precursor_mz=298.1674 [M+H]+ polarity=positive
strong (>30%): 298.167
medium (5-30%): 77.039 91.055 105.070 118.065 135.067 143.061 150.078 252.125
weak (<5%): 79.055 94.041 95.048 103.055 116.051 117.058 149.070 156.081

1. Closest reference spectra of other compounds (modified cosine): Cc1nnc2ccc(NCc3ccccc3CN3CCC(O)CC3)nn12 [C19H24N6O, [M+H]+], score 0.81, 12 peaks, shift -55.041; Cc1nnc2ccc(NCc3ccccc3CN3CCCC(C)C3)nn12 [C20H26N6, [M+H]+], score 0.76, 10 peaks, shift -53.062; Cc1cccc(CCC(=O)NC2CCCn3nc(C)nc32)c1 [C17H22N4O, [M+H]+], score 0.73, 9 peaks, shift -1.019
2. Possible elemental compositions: C13H20FN5O2 (+0.1 ppm), C16H19N5O (+3.9 ppm), C11H25FN3O3P (-5.5 ppm), C13H29ClNO2P (-7.8 ppm), C14H29Cl2NO (-8.4 ppm); 19 CHNOPSFCl formulas within 10 ppm
3. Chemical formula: C16H19N5O
4. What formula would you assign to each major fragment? 252.125 C14H14N5+, 150.078 C6H8N5+, 135.067 C6H7N4+, 118.065 C8H8N+, 105.070 C8H9+, 91.055 C7H7+, 79.055 C6H7+, 77.039 C6H5+
5. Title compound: N-{[2-(ethoxymethyl)phenyl]methyl}-2-methyl-[1,2,4]triazolo[1,5-b]pyridazin-6-amine
6. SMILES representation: c1(NCc2ccccc2COCC)ccc2nc(C)nn2n1
7. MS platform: Bruker timsTOF Pro 2
8. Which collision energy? stepped 20/40/60 eV
